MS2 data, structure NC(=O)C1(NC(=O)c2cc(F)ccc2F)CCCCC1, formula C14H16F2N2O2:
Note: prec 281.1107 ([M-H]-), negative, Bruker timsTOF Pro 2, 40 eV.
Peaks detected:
* (73.009 5) C6H-
* (93.015 100) C6H2F-
* (113.022 84) C6H3F2-
* (167.083 35) C8H11N2O2-
Ion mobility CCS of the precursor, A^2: 161.6
